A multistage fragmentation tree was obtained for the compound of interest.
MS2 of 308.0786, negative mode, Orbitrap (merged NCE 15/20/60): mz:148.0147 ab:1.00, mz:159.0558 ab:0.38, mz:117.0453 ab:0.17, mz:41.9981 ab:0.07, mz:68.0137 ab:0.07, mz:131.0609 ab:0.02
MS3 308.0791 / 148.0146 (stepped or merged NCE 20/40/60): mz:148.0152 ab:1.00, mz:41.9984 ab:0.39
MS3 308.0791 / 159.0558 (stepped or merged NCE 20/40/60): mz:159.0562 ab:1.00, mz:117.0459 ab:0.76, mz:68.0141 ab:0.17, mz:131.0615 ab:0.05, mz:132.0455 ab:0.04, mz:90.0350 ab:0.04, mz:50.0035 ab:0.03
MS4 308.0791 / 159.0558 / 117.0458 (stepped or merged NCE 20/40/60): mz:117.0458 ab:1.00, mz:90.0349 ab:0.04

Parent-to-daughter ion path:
C15H10N5O3-, minus C9H8N2O gives C6H2N3O2-
C15H10N5O3-, minus C6H3N3O2 gives C9H7N2O-, minus C2H2O gives C7H5N2-
{"adduct": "[M-H]-", "formula": "C15H11N5O3", "smiles": "NC(=O)c1nccnc1C(=O)Nc1cccc(-c2ncco2)c1"}
